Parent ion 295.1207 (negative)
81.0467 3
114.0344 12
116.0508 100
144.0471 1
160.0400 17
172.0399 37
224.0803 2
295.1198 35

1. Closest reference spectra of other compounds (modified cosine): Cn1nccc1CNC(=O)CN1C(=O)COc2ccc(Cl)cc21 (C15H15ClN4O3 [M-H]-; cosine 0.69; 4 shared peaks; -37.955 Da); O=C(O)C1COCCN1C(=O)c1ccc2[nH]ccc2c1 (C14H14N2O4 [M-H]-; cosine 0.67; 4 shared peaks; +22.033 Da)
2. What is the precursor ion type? [M-H]-
3. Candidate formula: C16H16N4O2
4. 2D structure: Cc1nnc(COC(=O)c2cccc3cc[nH]c23)n1C1CC1
5. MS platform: Bruker timsTOF Pro 2
6. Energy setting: stepped 20/40/60 eV
7. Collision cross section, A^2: 168.0
